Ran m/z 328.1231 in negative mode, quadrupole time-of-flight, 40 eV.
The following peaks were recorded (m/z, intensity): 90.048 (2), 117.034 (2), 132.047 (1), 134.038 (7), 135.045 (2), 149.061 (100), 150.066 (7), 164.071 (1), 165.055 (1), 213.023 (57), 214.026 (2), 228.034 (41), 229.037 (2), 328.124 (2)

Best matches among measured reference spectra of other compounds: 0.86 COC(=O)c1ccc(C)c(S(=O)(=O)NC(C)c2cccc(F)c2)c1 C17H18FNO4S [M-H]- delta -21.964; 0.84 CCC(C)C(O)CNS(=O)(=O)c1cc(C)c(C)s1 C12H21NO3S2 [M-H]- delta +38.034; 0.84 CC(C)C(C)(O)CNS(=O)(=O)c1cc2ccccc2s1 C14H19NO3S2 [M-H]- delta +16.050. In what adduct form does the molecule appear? [M-H]-. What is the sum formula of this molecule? C15H23NO5S. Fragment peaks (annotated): 228.034 C9H10NO4S-; 213.023 C9H9O4S-; 149.061 C9H9O2-; 134.038 C8H6O2-. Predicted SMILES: COC(=O)c1cccc(S(=O)(=O)NC(C)(C)C(C)(C)O)c1C.
